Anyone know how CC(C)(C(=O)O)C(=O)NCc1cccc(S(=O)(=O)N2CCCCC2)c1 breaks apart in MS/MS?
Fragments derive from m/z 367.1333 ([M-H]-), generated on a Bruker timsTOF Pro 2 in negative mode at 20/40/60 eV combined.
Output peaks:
- peak 148.0439 I=175 <C5H10NO2S->
- peak 168.0218 I=161
- peak 181.0332 I=99 <C9H9O2S->
- peak 195.0484 I=37 <C10H11O2S->
- peak 196.0567 I=172 <C10H12O2S->
- peak 240.0698 I=68 <C11H14NO3S->
- peak 280.1382 I=466
- peak 323.1441 I=999 <C16H23N2O3S->
CCS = 181.8
